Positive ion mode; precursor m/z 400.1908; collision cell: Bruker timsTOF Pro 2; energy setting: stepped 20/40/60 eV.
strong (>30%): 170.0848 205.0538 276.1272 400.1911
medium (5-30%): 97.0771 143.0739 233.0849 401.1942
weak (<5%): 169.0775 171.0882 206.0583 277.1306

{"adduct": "[M+H]+", "formula": "C21H26ClN5O", "fragments": "276.1272 C15H19ClN3+; 233.0849 C13H14ClN2+; 205.0538 C11H10ClN2+; 97.0771 C5H9N2+", "smiles": "CC1(C)Cc2c(cnn2-c2ccccc2Cl)CN(C(=O)C(N)CCCC#N)C1"}
